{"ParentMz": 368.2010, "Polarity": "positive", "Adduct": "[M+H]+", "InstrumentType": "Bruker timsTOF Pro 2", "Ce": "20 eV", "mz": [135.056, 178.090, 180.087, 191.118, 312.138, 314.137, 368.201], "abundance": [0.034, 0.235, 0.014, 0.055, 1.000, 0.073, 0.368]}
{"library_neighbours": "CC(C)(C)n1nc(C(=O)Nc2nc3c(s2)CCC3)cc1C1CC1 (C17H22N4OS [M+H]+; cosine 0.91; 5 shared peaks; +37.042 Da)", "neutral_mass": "367.1930", "formula": "C18H29N3O3S", "neutral_losses": "C4H8 (butene) to 312.138", "smiles": "C1CCC(S(C)(=O)=O)C1N(C)C(=O)c1cc(C2CC2)n(C(C)(C)C)n1"}
